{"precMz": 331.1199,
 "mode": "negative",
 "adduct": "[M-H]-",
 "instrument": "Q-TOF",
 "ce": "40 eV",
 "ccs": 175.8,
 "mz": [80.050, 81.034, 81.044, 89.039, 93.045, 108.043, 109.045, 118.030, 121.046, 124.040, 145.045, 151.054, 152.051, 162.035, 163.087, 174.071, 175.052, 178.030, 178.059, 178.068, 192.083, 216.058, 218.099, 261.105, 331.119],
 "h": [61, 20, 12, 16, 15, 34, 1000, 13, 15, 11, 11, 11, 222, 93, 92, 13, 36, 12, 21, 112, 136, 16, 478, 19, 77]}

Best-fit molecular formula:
C16H17FN4O3
Functional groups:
amide, aniline nitrogen, benzene ring, pyrrolidine, aryl fluoride
Report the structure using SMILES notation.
n1nc(C23COCC2CN(C(=O)c2ccc(F)cc2C)C3)oc1N
